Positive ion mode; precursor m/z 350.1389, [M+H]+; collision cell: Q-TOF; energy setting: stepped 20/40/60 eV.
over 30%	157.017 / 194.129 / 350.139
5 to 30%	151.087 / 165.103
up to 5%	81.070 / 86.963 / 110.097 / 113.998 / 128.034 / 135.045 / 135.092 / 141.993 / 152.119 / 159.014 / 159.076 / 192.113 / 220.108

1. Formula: C16H20ClN5O2
2. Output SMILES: CCc1n[nH]c(C(=O)N2CC3CCCC3(c3nnc(C)o3)C2)c1Cl
